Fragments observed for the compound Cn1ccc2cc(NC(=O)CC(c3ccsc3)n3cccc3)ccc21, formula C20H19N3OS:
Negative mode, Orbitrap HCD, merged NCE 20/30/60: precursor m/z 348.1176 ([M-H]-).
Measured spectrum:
strong (>30%): 66.0343 176.0529 348.1160
medium (5-30%): 130.0526 202.0318 281.0745
